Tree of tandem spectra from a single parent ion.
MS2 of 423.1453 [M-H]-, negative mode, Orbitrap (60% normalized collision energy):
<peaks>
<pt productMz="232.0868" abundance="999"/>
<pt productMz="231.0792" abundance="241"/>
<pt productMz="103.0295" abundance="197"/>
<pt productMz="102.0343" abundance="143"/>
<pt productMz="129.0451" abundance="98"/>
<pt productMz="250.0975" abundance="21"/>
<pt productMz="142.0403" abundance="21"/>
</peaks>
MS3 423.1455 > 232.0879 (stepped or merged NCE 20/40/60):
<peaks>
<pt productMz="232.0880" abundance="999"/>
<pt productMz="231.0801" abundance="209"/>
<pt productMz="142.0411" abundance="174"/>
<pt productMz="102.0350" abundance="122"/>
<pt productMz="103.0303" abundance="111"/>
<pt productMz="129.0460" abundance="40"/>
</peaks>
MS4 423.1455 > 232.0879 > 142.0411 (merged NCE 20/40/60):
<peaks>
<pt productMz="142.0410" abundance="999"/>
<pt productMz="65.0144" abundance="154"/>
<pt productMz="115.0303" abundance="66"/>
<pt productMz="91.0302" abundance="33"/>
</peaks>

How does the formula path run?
C25H19N4O3- -(C10H9NO3)-> C15H10N3-
Elemental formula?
C25H20N4O3
Identify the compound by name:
ETHYL 3-[2-PHENYL-4-(PYRIDIN-4-YL)PYRIMIDINE-5-AMIDO]BENZOATE
SMILES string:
CCOC(=O)c1cccc(NC(=O)c2cnc(-c3ccccc3)nc2-c2ccncc2)c1
